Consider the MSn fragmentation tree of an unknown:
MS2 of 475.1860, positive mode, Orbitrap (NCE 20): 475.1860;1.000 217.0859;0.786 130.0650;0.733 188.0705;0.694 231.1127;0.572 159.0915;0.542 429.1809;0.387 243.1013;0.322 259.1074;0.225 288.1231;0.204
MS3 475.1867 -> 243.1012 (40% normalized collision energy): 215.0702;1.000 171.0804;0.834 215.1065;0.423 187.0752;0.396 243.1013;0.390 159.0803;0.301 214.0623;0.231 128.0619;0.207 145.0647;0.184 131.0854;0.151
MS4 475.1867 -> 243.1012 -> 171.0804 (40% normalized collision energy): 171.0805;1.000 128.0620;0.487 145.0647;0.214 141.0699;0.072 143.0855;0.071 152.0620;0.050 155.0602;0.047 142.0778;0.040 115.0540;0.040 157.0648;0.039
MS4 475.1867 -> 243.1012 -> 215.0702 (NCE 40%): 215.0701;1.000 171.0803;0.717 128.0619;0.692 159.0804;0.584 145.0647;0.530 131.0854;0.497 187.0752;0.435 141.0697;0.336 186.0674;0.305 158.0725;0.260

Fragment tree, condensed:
C27H27N2O6+ -(C12H12N2O3)-> C15H15O3+ -(C3H4O2)-> C12H11O+
C27H27N2O6+ -(C12H12N2O3)-> C15H15O3+ -(C2H4)-> C13H11O3+
Adduct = [M+H]+
Formula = C27H26N2O6
Class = Organic acids and derivatives > Carboxylic acids and derivatives
Smiles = Cc1cc(OC(C)C(=O)NC(Cc2c[nH]c3ccccc23)C(=O)O)c2c3c(c(=O)oc2c1)CCC3
Name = EiM07-17202
